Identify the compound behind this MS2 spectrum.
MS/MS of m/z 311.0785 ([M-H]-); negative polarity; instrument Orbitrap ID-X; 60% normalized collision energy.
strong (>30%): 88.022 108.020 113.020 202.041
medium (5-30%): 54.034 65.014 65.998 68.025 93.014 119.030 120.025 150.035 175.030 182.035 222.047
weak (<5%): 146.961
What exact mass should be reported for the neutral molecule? 312.0856
Exercise: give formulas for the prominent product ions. 113.020 C6H3F2-, 108.020 C4H2N3O-, 88.022 C3H6NS-
Going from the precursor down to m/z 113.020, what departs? C7H10N4OS
So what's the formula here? C13H14F2N4OS
Structural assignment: CC(C(N)=S)C(O)(Cn1cncn1)c1cc(F)ccc1F
